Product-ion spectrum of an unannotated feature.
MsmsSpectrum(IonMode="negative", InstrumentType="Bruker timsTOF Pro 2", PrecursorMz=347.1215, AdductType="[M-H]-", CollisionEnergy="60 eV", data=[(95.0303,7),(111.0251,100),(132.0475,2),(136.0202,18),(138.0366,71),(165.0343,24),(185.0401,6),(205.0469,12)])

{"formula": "C18H18F2N2O3", "smiles": "c1ccc(F)c(Oc2ccc(CNC(=O)CNC(=O)CC)cc2F)c1"}
